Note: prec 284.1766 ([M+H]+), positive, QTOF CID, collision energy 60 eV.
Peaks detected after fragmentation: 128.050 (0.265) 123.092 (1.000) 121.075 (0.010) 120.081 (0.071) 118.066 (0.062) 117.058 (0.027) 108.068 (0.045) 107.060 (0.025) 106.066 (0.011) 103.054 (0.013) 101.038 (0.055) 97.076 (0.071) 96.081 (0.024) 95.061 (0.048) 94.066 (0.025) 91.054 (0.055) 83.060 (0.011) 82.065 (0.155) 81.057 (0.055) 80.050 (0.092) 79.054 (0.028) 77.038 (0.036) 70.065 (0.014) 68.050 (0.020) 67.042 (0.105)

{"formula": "C17H21N3O", "groups": "amide, benzene ring, pyrazole", "smiles": "Cc1n[nH]c(C)c1C(C)CC(=O)N1CCc2ccccc21"}
